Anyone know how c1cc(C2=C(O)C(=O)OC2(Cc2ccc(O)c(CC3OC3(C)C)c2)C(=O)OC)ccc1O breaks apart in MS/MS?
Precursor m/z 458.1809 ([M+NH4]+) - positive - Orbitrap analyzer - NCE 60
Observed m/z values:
107.0490 / 30 C7H7O+ | 121.0284 / 26 | 131.0491 / 54 C9H7O+ | 145.1012 / 26 C11H13+ | 155.0855 / 69 C12H11+ | 158.0726 / 34 C11H10O+ | 159.0441 / 25 C10H7O2+ | 173.0963 / 100 C12H13O+ | 191.1067 / 27 C12H15O2+ | 235.0756 / 36 | 247.0755 / 23 | 263.0703 / 19 C17H11O3+
